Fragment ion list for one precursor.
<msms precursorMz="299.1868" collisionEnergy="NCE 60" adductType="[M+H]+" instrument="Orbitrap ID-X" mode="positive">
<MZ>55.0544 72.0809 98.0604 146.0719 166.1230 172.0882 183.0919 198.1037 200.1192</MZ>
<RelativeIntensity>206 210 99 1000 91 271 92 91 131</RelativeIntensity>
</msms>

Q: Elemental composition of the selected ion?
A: C17H23N4O+
Q: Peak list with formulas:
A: 200.1192 C12H14N3+; 146.0719 C8H8N3+; 98.0604 C5H8NO+; 72.0809 C4H10N+; 55.0544 C4H7+
Q: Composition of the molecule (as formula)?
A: C17H22N4O
Q: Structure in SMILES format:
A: C1CC(C(=O)N2CCCC2)CCN1c1nc(C)ccc1C#N
